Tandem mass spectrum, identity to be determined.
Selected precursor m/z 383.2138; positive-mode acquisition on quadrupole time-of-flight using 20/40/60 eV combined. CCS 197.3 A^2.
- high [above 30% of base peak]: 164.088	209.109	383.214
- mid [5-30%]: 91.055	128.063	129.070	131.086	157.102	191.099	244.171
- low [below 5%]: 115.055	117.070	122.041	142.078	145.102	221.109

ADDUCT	[M+H]+
FORMULA	C23H27FN2O2
NAME	1-(3-fluorophenyl)-3-{[(4-phenyloxan-4-yl)methyl]amino}piperidin-2-one
SMILES	O=C1C(NCC2(c3ccccc3)CCOCC2)CCCN1c1cccc(F)c1
